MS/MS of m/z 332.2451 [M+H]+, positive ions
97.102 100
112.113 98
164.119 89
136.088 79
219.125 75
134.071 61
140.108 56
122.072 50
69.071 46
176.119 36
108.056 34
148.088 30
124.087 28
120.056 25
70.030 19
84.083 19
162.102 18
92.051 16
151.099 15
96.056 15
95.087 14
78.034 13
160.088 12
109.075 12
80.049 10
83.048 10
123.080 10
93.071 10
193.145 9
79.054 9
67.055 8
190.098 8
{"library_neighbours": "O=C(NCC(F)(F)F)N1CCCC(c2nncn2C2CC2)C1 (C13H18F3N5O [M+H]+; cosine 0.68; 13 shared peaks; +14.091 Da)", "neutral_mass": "331.2372", "candidate_formulas": "C15H30FN5O2 (-1.6 ppm), C18H29N5O (+1.9 ppm), C18H37NS2 (+3.3 ppm), C17H34ClN3O (-3.7 ppm), C15H33N5OS (-8.3 ppm); 9 CHNOPSFCl formulas within 10 ppm", "formula": "C18H29N5O", "groups": "urea, piperidine", "smiles": "CC1CCCC(C)N1C(=O)N1CCCC(c2nncn2C2CC2)C1", "instrument": "Bruker timsTOF Pro 2", "collision_energy": "60 eV", "ccs": "182.3"}
